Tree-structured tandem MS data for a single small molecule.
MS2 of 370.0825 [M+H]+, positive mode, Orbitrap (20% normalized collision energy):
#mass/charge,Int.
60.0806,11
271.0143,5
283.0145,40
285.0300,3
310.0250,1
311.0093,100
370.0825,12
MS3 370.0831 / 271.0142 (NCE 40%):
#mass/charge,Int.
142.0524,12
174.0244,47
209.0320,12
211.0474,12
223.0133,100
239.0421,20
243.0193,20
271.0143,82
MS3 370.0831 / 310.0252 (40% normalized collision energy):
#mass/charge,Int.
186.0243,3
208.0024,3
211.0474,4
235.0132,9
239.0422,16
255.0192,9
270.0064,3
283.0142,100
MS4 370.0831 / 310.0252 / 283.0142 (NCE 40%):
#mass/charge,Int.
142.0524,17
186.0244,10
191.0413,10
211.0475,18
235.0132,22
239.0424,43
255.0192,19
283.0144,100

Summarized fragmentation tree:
C16H15F3N3O2S+, minus C5H9NO gives C11H6F3N2OS+
C16H15F3N3O2S+, minus C3H8O gives C13H7F3N3OS+, minus CHN gives C12H6F3N2OS+
1. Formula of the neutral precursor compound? C16H14F3N3O2S
2. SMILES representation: CCCNC(=O)CSc1nc(-c2ccco2)cc(C(F)(F)F)c1C#N
